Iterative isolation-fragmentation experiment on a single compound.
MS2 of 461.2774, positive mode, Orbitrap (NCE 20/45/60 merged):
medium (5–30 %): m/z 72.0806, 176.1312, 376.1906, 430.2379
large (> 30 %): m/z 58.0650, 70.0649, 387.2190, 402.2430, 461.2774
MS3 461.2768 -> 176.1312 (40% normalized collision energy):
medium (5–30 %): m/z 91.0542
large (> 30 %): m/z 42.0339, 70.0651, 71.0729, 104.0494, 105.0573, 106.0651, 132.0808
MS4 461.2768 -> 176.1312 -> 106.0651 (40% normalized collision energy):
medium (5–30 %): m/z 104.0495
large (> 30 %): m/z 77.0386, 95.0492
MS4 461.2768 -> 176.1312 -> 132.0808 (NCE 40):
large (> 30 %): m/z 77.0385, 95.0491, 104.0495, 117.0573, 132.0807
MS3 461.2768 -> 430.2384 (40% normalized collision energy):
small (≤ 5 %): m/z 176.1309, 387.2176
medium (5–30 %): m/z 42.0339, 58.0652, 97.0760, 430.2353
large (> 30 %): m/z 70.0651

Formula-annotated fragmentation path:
C25H33N8O+ -(C14H17N6O)-> C11H16N2+ -(C4H8N)-> C7H8N+
C25H33N8O+ -(C14H17N6O)-> C11H16N2+ -(C2H6N)-> C9H10N+
Adduct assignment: [M+H]+
Assigned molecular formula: C25H32N8O
What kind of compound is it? Organoheterocyclic compounds > Diazinanes > Piperazines
Any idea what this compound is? Milciclib
Inferred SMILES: O=C(NC)c1nn(C)c2c1C(C)(C)Cc1cnc(Nc3ccc(N4CCN(C)CC4)cc3)nc1-2
